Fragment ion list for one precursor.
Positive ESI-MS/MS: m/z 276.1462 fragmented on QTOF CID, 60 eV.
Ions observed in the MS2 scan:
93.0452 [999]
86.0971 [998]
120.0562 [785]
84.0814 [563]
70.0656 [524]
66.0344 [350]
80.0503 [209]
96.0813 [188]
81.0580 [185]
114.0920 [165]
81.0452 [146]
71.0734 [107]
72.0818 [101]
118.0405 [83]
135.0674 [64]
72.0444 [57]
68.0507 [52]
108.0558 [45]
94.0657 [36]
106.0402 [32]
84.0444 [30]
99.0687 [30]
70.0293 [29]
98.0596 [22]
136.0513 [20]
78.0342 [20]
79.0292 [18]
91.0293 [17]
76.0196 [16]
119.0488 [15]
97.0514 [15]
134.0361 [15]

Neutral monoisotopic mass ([M+H]+): 276.1462 - 1.0073 = 275.1389 Da
Filtering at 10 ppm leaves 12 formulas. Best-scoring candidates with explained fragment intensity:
C10H18FN5O3 -1.6 ppm, 84%
C13H17N5O2 +2.5 ppm, 100%
C11H22N3O3P -3.5 ppm, 84%
C10H21N5O2S -9.7 ppm, 82%
C13H17N5O2 accounts for the largest share of fragment intensity and is selected (+2.5 ppm, RDBE 8).
Major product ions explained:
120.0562 C6H6N3+, loss of C7H12N2O2
93.0452 C5H5N2+, loss of C8H13N3O2
86.0971 C5H12N+, loss of C8H6N4O2
84.0814 C5H10N+, loss of C8H8N4O2
70.0656 C4H8N+, loss of C9H10N4O2
Likely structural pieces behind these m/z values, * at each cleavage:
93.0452 *c1ncncc1C
86.0971 *CN(C)CC(*)C
84.0814 *CN(C)CC(*)C
70.0656 *C(C)CN(*)C
Annotation: Cc1cncnc1-c1noc(C2CN(C)CC(C)O2)n1, C13H17N5O2
